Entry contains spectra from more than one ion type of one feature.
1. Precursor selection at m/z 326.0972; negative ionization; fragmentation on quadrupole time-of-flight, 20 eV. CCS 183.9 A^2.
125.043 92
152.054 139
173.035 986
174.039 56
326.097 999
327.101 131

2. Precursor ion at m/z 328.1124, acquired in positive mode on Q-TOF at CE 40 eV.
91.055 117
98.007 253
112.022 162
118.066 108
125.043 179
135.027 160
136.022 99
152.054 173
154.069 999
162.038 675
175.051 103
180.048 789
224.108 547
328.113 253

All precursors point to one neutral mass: 327.1045 from 326.0972 as [M-H]-; 327.1051 from 328.1124 as [M+H]+.
Formula	C17H17N3O2S
Fragments	from the [M+H]+ precursor, 180.048 C9H10NOS+; 162.038 C9H8NS+; 154.069 C8H12NS+; 152.054 C8H10NS+; 98.007 C4H4NS+
Smiles	c1(NC(=O)c2scnc2C2CCCC2)ccc2c(c1)C(=O)NC2
